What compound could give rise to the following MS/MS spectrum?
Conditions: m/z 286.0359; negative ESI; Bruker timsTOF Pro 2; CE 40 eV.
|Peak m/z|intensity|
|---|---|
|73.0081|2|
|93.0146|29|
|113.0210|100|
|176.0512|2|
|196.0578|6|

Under [M-H]-, neutral M equals 286.0359 + 1.0073 = 287.0432 Da.
Accurate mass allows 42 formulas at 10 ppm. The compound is C12H11F2NO3S (+1.4 ppm, 7 rings plus double bonds).
Given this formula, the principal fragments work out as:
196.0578 C10H8F2NO-, loss of C2H2O2S
113.0210 C6H3F2-, loss of C6H7NO3S
93.0146 C6H2F-, loss of C6H8FNO3S
Substructures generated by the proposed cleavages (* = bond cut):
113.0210 *c1cc(F)ccc1F
Conclusion: 3-(2,5-difluorobenzamido)thiolane-3-carboxylic acid, C12H11F2NO3S, O=C(NC1(C(=O)O)CCSC1)c1cc(F)ccc1F.
